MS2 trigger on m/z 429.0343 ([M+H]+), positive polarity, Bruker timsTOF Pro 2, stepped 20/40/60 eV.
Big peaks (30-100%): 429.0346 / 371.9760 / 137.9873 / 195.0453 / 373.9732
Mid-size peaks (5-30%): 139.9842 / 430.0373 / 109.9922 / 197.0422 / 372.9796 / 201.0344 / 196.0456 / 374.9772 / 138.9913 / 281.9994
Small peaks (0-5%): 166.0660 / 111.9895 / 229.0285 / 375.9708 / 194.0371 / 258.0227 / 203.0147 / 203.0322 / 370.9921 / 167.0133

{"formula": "C17H17ClN2O5S2", "fragments": "371.9760 C14H11ClNO5S2+; 258.0227 C13H8NO3S+; 194.0371 C10H9ClNO+", "name": "3-(azetidine-1-carbonyl)-4-chloro-N-(4-methanesulfonylphenyl)benzene-1-sulfonamide", "smiles": "CS(=O)(=O)c1ccc(NS(=O)(=O)c2ccc(Cl)c(C(=O)N3CCC3)c2)cc1"}
